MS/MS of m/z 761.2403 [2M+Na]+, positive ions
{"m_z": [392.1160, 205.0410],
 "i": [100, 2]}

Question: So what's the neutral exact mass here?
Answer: 369.1259
Question: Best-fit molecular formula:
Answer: C18H19N5O2S
Question: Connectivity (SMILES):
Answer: Cc1cccc(-n2cc(C(=O)N3CCOCC3c3nc(C)cs3)nn2)c1
Question: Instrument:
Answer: Bruker timsTOF Pro 2
Question: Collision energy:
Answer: 40 eV
Question: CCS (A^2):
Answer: 266.4
